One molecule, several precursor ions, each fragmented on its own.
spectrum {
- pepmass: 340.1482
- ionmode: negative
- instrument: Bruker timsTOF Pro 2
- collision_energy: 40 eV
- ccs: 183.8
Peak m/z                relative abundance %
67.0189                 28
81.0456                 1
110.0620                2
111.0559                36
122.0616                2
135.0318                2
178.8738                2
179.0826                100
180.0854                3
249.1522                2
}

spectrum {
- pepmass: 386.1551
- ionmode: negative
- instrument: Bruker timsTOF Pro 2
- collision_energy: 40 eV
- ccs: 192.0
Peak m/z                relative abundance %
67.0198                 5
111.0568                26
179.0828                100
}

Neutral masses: 341.1555 from 340.1482 as [M-H]-; 341.1569 from 386.1551 as [M+HCOO]-.
Q: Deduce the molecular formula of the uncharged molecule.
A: C16H21F2N3O3
Q: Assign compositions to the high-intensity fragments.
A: from the [M+HCOO]- precursor, 179.0828 C9H11N2O2-; 111.0568 C5H7N2O-
Q: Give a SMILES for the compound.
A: C(=O)(c1ccco1)N1CCN(C(=O)NC2CCC(F)(F)CC2)CC1
